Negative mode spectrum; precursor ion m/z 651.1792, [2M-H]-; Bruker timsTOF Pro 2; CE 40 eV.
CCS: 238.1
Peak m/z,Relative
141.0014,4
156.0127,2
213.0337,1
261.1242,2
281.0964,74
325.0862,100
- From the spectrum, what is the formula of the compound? C14H18N2O5S
- Structure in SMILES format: O=S(=O)(NCC(=O)NC1CC1CC)c1ccc(C(=O)O)cc1
- Known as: rac-4-[({[(1R,2R)-2-ethylcyclopropyl]carbamoyl}methyl)sulfamoyl]benzoic acid
